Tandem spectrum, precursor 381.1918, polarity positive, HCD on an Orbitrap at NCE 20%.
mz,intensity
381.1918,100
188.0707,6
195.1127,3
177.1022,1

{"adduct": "[M+H]+", "neutral_mass": "380.1848", "candidate_formulas": "C21H24N4O3 (-0.8 ppm), C20H32Cl2F2 (-1.0 ppm), C15H30Cl2N6O (-3.4 ppm); 34 CHNOPSFCl formulas within 5 ppm", "formula": "C21H24N4O3", "precursor_ion": "C21H25N4O3+", "fragments": "188.0707 C11H10NO2+", "smiles": "CC1(C)C(=O)Nc2cc(C(=O)NCc3cccc(N4CCOCC4)n3)ccc21"}
